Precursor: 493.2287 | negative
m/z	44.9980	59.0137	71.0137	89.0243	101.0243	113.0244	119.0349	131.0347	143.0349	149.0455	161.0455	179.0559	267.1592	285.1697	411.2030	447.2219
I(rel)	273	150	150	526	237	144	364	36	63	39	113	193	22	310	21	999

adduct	[M+HCOO]-
formula	C21H36O10
diagnostic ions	113.0244 = hexuronic-acid or hexose ring fragment; 59.0137 = acetate or sugar cross-ring ion
np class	Terpenoids > Sesquiterpenoids > Guaiane sesquiterpenoids
name	Atractyloside A
smiles	CC(C)(OC1OC(CO)C(O)C(O)C1O)C1CCC(O)(CO)C2CC(=O)C(C)(O)C2C1
main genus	Atractylodes
instrument	Orbitrap ID-X
collision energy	NCE 30
